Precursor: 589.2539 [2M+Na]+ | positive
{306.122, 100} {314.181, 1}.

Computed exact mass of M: 283.1321
Anyone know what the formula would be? C16H17N3O2
Assign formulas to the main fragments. 306.122 C16H17N3NaO2+
Instrument: Bruker timsTOF Pro 2
CE: 40 eV
Collision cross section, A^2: 246.6
